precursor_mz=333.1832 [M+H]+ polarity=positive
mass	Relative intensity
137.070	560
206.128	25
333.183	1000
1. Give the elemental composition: C16H21FN6O
2. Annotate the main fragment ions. 137.070 C7H9N2O+
3. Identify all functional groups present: amide, piperazine, pyrazole, pyrimidine, aryl fluoride
4. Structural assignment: Cc1ncnc(N2CCN(C(=O)c3c(C)nn(C)c3C)CC2)c1F
5. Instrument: Orbitrap ID-X
6. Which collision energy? 20% (normalized)
